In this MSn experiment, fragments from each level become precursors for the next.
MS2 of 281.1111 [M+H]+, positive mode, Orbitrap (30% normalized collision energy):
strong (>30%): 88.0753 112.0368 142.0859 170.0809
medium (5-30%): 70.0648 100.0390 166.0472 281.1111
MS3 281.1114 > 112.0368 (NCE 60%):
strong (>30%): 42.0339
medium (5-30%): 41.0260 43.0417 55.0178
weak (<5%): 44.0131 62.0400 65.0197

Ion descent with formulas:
C11H16F3N2O3+ -(C8H11NO3)-> C3H5F3N+
FORMULA: C11H15F3N2O3
SMILES: O=C1CC(C(=O)N2CC(CO)C2)CN1CC(F)(F)F
